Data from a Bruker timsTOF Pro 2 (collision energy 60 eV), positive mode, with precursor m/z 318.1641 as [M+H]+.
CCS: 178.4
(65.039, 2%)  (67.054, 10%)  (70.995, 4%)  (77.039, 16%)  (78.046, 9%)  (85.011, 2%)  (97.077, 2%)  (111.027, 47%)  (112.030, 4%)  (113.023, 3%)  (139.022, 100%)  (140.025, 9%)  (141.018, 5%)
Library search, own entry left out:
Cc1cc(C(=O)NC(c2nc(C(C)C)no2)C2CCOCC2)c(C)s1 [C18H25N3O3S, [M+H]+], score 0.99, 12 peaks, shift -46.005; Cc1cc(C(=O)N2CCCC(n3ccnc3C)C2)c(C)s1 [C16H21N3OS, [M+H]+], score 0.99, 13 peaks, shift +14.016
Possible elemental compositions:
C12H26F2NO4P (+0.2 ppm), C17H23N3OS (+2.0 ppm), C14H21F6N (-3.1 ppm), C22H20FN (-3.6 ppm), C12H23F4N3S (+6.1 ppm); 30 CHNOPSFCl formulas within 10 ppm
What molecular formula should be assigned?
C17H23N3OS
Precursor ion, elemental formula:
C17H24N3OS+
Putative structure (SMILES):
CCc1nccn1C1CCCN(C(=O)c2cc(C)sc2C)C1
